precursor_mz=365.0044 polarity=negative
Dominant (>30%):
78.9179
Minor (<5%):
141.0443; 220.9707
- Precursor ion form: [M-H]-
- What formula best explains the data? C17H11BrN4O
- Major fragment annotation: 78.9179 Br-
- Enter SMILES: N#Cc1ccc(NC(=O)c2ccn(-c3cccc(Br)c3)n2)cc1
- What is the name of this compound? 1-(3-bromophenyl)-N-(4-cyanophenyl)-1H-pyrazole-3-carboxamide
- Instrument: Bruker timsTOF Pro 2
- Energy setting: 60 eV
- Collision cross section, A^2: 194.7
